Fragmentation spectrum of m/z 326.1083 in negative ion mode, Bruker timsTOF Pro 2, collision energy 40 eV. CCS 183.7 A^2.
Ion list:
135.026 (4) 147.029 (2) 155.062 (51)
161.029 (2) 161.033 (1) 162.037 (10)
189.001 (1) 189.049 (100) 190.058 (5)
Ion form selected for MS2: [M-H]-
Anyone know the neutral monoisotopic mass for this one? 327.1154
Which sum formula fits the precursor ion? C16H16N5OS-
Which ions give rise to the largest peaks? 190.058 C10H10N2S-, 189.049 C10H9N2S-, 162.037 C9H8NS-
Interpret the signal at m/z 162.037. C9H8NS-
Mass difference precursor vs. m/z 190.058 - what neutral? C6H6N3O
What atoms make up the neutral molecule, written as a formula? C16H17N5OS
Count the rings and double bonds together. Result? 11
Please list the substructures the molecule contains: urea; benzene ring; imidazole; thiazole
Predicted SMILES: Cc1ccccc1-c1cnc(NC(=O)NCc2nccn2C)s1
